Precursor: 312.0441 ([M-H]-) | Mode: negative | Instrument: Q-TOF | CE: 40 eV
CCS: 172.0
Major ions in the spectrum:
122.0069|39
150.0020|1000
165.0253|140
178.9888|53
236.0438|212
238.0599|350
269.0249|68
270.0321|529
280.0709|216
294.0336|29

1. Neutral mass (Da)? 313.0497
2. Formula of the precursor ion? C13H9F3N3OS-
3. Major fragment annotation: 270.0321 C11H7F3N3S-, 178.9888 C5H2F3N2S-, 150.0020 C7H4NOS-, 122.0069 C6H4NS-
4. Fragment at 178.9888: C5H2F3N2S-
5. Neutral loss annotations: C2H2O (ketene) to 270.0321
6. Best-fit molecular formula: C13H10F3N3OS
7. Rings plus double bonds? 9
8. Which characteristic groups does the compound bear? amide; benzene ring; pyrimidine; trifluoromethyl
9. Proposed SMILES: CC(=O)Nc1ccc(Sc2nccc(C(F)(F)F)n2)cc1
10. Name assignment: N-(4-{[4-(trifluoromethyl)pyrimidin-2-yl]sulfanyl}phenyl)acetamide
